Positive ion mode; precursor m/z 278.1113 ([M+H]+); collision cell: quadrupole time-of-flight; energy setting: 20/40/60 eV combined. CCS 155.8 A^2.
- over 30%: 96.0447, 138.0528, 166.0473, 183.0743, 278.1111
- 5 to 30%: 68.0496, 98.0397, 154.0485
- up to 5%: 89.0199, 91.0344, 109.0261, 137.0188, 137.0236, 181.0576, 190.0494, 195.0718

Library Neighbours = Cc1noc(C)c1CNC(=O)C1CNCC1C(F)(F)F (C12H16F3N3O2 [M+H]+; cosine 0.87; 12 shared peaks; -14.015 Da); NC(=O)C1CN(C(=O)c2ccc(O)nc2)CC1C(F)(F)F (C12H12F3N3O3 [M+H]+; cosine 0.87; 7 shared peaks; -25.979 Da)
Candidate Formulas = C11H14F3N3O2 (+0.8 ppm), C14H16FN3S (-3.2 ppm), C9H19F3NO3P (-5.2 ppm), C17H12FN3 (+9.0 ppm); 22 CHNOPSFCl formulas within 10 ppm
Formula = C11H14F3N3O2
Smiles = Cc1oncc1CN1CC(C(N)=O)C(C(F)(F)F)C1
Name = (3S,4S)-1-[(5-methyl-1,2-oxazol-4-yl)methyl]-4-(trifluoromethyl)pyrrolidine-3-carboxamide
